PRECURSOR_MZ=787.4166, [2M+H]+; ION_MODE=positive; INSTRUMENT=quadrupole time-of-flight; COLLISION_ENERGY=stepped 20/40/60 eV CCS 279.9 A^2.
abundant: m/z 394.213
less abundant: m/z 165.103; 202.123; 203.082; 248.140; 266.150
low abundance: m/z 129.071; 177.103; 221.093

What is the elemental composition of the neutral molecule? C23H27N3O3. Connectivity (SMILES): C(=O)(c1cccc(NC(=O)CN2CCOC3(CCc4ccccc43)C2)c1)N(C)C.
